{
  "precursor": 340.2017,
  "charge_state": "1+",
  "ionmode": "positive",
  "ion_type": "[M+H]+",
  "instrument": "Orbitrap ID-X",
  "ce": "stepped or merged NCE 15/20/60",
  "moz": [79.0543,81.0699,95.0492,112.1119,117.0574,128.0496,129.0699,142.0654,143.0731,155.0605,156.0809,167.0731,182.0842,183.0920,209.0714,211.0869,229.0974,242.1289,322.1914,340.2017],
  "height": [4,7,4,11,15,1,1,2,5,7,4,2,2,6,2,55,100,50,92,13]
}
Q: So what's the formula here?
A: C20H25N3O2
Q: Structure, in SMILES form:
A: CN(CC1(O)CCCC1)C(=O)c1nn(-c2ccccc2)c2c1CCC2
